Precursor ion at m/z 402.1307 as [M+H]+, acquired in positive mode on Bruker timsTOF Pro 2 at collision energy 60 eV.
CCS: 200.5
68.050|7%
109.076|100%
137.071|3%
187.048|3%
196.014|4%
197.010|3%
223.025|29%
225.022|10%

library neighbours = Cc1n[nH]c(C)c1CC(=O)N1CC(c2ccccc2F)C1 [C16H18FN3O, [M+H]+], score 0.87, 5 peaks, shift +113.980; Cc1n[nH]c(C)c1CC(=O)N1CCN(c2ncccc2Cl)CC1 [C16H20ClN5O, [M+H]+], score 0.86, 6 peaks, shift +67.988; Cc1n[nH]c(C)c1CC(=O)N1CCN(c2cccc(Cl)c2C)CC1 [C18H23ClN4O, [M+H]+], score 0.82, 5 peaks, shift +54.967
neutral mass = 401.1230
formula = C17H19ClF3N5O
fragments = 223.025 C8H7ClF3N2+, 109.076 C6H9N2+, 68.050 C4H6N+
smiles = Cc1n[nH]c(C)c1CC(=O)N1CCN(c2ncc(C(F)(F)F)cc2Cl)CC1
name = 1-{4-[3-chloro-5-(trifluoromethyl)pyridin-2-yl]piperazin-1-yl}-2-(3,5-dimethyl-1H-pyrazol-4-yl)ethan-1-one
